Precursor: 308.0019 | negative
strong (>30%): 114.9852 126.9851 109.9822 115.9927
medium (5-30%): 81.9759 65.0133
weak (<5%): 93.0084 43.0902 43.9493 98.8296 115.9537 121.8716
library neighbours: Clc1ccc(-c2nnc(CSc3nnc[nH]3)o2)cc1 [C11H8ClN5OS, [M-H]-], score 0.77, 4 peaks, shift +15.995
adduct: [M-H]-
formula: C11H8ClN5O2S
precursor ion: C11H7ClN5O2S-
fragments: 115.9927 C2H2N3OS-, 109.9822 C3N3S-, 65.0133 C3HN2-
rdbe: 10
smiles: Oc1nnc(SCc2nnc(-c3cccc(Cl)c3)o2)[nH]1
instrument: Bruker timsTOF Pro 2
collision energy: 60 eV
ccs: 166.2
